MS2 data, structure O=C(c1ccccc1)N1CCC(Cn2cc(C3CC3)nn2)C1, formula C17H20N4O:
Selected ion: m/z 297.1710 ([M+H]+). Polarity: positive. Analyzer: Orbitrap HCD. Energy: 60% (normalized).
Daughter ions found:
Masse 53.0384 Int. 2.7 (C4H5+), Masse 67.0539 Int. 10.1 (C5H7+), Masse 68.0492 Int. 4.1 (C4H6N+), Masse 77.0383 Int. 16.5 (C6H5+), Masse 79.0538 Int. 2.7 (C6H7+), Masse 81.0570 Int. 2.7 (C5H7N+), Masse 84.0805 Int. 2.8 (C5H10N+), Masse 94.0648 Int. 3.1 (C6H8N+), Masse 95.0489 Int. 37.1 (C6H7O+), Masse 96.0442 Int. 3.3 (C5H6NO+), Masse 96.0804 Int. 4.5 (C6H10N+), Masse 105.0332 Int. 100.0 (C7H5O+)
